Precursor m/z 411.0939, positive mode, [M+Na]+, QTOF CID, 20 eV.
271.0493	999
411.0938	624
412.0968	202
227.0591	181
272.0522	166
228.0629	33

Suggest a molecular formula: C20H15F3N2O3
Which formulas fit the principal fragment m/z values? 271.0493 C12H9FN2NaO3+, 227.0591 C11H9FN2NaO+
Which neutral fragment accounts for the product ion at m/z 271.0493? C8H6F2
Best-matching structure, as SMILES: Cc1cc(=O)c(C(=O)OC(C)c2c(F)cccc2F)nn1-c1ccccc1F
Molecule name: 1-(2,6-difluorophenyl)ethyl 1-(2-fluorophenyl)-6-methyl-4-oxo-1,4-dihydropyridazine-3-carboxylate
